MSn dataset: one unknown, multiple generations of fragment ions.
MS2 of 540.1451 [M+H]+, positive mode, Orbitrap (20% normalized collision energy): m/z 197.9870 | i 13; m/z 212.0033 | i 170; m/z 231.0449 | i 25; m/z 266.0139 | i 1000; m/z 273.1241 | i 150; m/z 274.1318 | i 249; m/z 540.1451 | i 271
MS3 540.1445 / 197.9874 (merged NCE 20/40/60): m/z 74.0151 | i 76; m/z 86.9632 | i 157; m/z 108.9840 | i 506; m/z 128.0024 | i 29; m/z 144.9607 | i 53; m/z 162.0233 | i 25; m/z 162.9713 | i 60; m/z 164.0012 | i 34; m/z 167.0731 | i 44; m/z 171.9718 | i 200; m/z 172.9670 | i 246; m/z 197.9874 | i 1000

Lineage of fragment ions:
C28H28Cl2N3O4+, minus C19H22N2O4 gives C9H6Cl2N+
FORMULA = C28H27Cl2N3O4
SMILES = Cn1cc(C(=O)O)c2ccc(N3CCC(OCc4c(-c5c(Cl)cccc5Cl)noc4C4CC4)CC3)cc21
